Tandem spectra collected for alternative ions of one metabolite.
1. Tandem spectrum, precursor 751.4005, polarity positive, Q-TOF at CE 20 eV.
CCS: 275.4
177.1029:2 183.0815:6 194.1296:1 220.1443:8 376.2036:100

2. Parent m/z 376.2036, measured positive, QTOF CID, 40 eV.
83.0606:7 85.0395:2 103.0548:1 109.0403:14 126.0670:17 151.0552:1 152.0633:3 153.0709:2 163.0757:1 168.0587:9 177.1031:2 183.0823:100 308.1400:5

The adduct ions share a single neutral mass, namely 375.1966 from 751.4005 as [2M+H]+; 375.1963 from 376.2036 as [M+H]+.
Give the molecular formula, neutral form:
C20H26FN3O3
What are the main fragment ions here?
from the [M+H]+ precursor, 308.1400 C15H19FN3O3+, 183.0823 C10H12FO2+, 83.0606 C4H7N2+
Any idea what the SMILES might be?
c1nn(C2CCCC2)c(C)c1C(=O)NC(C)c1cc(OC)c(OC)cc1F
